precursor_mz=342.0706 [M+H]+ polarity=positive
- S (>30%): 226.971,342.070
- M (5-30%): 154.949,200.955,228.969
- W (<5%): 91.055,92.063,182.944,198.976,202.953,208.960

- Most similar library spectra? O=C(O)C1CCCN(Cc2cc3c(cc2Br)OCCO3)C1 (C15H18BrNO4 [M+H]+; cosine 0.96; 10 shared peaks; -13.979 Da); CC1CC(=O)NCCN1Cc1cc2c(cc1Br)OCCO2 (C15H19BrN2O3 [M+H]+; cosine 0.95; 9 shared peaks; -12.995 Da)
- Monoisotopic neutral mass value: 341.0627
- Chemical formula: C15H20BrNO3
- Write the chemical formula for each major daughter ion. 226.971 C9H8BrO2+; 200.955 C7H6BrO2+; 198.976 C8H8BrO+; 182.944 C7H4BrO+; 154.949 C6H4Br+
- To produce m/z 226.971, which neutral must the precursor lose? C6H13NO
- Substructures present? alcohol; tertiary amine; benzene ring; piperidine; aryl bromide
- What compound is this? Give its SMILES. OCC1CCN(Cc2cc3c(cc2Br)OCCO3)CC1
- Instrument: Bruker timsTOF Pro 2
- Energy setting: stepped 20/40/60 eV
- Collision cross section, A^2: 167.0
